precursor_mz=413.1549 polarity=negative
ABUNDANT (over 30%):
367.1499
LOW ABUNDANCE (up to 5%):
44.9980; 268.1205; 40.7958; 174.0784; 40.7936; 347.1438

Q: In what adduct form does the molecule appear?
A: [M+HCOO]-
Q: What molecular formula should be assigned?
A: C16H19F3N6O
Q: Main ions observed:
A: 367.1499 C16H18F3N6O-
Q: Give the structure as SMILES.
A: Cn1nccc1-c1ccc(N2CCC(C(=O)NCC(F)(F)F)CC2)nn1
Q: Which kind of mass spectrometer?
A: Orbitrap ID-X
Q: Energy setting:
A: 20% (normalized)
